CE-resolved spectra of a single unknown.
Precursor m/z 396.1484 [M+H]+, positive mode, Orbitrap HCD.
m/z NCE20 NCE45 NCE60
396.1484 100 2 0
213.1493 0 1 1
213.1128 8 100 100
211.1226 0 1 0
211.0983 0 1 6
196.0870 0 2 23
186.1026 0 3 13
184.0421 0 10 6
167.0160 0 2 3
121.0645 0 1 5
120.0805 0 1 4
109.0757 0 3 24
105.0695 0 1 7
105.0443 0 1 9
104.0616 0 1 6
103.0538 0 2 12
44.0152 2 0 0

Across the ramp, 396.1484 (C20H22N5O2S+) is the base peak at the low end and 213.1128 (C12H13N4+) at the high end.
Major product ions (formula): 213.1128 C12H13N4+; 196.0870 C12H10N3+; 103.0538 C8H7+. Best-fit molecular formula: C20H21N5O2S. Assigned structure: c1ncccc1-c1nc2c(c(NC(C)c3cccc(S(N)(=O)=O)c3)n1)CCC2.
